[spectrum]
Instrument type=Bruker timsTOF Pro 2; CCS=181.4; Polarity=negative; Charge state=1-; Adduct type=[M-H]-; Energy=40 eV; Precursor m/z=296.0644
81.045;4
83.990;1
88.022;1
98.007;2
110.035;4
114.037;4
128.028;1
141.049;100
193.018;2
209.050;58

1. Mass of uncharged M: 297.0718
2. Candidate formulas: C11H15N5OS2 (-0.4 ppm), C15H14ClF2NO (-5.1 ppm), C11H9F6N3 (+5.4 ppm), C9H15NO10 (+7.0 ppm); 44 CHNOPSFCl formulas within 10 ppm
3. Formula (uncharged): C11H15N5OS2
4. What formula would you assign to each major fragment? 141.049 C6H9N2S-; 114.037 C5H8NS-
5. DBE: 7
6. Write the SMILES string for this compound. CCc1nnc(NC(=O)N(C)Cc2scnc2C)s1
